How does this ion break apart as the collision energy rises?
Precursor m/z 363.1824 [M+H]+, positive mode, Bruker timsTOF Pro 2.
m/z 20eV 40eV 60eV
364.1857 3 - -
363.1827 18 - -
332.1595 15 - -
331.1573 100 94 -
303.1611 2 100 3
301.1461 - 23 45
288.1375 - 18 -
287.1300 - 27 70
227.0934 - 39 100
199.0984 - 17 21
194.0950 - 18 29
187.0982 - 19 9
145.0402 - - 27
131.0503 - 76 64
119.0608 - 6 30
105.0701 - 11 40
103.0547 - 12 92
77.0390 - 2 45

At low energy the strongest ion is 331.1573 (C20H19N4O+), but at high energy 227.0934 (C12H11N4O+) outgrows it.
Note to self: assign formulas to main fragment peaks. 331.1573 C20H19N4O+, 303.1611 C19H19N4+, 301.1461 C19H17N4+, 287.1300 C18H15N4+, 227.0934 C12H11N4O+, 199.0984 C11H11N4+, 187.0982 C10H11N4+, 131.0503 C9H7O+. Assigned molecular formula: C21H22N4O2. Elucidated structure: COCc1cccc(CC(=O)Nc2cccc(-c3nc(C4CC4)n[nH]3)c2)c1.
